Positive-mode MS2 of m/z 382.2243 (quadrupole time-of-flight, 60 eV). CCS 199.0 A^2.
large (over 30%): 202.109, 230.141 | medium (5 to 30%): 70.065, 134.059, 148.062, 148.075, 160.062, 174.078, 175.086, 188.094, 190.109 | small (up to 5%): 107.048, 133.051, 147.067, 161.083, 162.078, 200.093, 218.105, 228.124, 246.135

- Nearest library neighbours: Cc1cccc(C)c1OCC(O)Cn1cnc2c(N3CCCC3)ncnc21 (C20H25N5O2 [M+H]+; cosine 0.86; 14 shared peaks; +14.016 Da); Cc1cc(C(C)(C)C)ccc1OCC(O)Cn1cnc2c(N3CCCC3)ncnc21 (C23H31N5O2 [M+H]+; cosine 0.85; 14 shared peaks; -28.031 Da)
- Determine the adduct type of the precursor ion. [M+H]+
- Monoisotopic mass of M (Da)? 381.2165
- Based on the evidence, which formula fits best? C21H27N5O2
- double_bond_equivalents: 11
- Functional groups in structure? alcohol; benzene ring; pyrrolidine; imidazole; pyrimidine
- What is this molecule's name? 1-[6-(pyrrolidin-1-yl)-9H-purin-9-yl]-3-(2,3,6-trimethylphenoxy)propan-2-ol
- Enter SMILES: Cc1ccc(C)c(OCC(O)Cn2cnc3c(N4CCCC4)ncnc32)c1C
